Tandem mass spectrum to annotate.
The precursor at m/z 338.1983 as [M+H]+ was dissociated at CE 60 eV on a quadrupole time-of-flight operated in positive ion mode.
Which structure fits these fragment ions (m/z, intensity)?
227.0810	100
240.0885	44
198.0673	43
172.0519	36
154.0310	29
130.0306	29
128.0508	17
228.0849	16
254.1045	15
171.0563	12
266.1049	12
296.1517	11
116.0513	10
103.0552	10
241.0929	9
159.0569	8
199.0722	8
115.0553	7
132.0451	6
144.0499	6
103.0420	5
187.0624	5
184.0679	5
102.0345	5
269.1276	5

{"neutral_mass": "337.1903", "precursor_ion": "C19H24N5O+", "fragments": "296.1517 C16H18N5O+; 266.1049 C14H12N5O+; 254.1045 C13H12N5O+; 240.0885 C12H10N5O+; 227.0810 C11H9N5O+; 171.0563 C10H7N2O+; 154.0310 C10H4NO+; 130.0306 C8H4NO+", "neutral_losses": "C3H6 (propene) to 296.1517", "formula": "C19H23N5O", "rdbe": "11", "groups": "benzene ring", "smiles": "CCCn1nc(-c2nnc3n2CC(C)(C)CC3)c2ccccc2c1=O", "name": "4-{6,6-dimethyl-5H,6H,7H,8H-[1,2,4]triazolo[4,3-a]pyridin-3-yl}-2-propyl-1,2-dihydrophthalazin-1-one"}
